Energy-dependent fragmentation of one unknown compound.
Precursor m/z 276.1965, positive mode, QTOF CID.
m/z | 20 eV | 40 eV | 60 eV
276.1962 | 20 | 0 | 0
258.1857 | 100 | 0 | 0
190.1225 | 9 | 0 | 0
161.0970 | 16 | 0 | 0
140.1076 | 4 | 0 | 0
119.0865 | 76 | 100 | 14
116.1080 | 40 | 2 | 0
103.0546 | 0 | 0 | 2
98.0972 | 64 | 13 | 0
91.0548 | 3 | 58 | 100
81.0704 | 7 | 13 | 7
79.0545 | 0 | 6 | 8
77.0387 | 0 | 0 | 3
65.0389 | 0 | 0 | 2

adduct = [M+H]+
formula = C17H25NO2
smiles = CC(C)(CC(=O)NCC1CCCC1O)c1ccccc1
